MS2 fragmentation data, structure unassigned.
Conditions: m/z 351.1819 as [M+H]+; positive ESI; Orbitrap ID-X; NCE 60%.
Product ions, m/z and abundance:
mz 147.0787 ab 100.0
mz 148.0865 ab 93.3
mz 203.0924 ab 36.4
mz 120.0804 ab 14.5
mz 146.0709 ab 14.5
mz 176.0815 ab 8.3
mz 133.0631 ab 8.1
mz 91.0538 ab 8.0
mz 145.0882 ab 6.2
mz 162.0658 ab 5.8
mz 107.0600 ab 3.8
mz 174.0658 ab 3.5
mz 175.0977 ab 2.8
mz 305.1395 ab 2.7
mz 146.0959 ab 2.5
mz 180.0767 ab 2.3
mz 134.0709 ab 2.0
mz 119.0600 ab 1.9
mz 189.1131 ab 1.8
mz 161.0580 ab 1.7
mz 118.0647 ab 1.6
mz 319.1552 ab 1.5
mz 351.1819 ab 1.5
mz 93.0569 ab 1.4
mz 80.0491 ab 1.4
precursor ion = C20H23N4O2+
formula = C20H22N4O2
groups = amide; alcohol; benzene ring; pyridine; pyrrolidine; pyrazole
smiles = Cc1cc(C(=O)N2CCC(CO)(c3ccccc3)C2)c2c(C)[nH]nc2n1
